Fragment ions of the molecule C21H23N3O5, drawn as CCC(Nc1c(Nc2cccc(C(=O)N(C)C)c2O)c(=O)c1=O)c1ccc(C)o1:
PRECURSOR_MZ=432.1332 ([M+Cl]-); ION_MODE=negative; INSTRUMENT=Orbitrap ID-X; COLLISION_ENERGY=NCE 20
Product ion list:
mz_array = np.array([216.0774, 217.0853, 273.0748, 396.1549])
intensity_array = np.array([4, 5, 10, 100])
assignment = ["C11H10N3O2-", "C11H11N3O2-", "", "C21H22N3O5-"]
